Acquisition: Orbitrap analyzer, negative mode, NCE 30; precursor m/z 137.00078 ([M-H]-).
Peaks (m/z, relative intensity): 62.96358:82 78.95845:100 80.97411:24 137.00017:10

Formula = C3H7O4P
Smiles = CC1OC1P(=O)(O)O
Name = Fosfomycin
Main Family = Streptomycetaceae
